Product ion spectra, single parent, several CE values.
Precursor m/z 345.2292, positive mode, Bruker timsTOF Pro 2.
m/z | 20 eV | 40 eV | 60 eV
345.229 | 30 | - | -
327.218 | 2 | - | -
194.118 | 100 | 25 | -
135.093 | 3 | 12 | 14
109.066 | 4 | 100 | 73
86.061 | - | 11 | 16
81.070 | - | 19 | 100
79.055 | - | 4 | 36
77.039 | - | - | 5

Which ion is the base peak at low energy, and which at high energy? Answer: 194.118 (C11H16NO2+) and 81.070 (C6H9+), respectively.
Question: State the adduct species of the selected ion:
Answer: [M+H]+
Question: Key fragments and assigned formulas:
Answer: 194.118 C11H16NO2+; 135.093 C8H11N2+; 109.066 C7H9O+; 86.061 C4H8NO+; 81.070 C6H9+; 79.055 C6H7+
Question: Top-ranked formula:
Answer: C19H28N4O2
Question: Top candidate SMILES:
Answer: Cn1nc(CNC(=O)C2CCCCC2N2CCCC2=O)cc1C1CC1
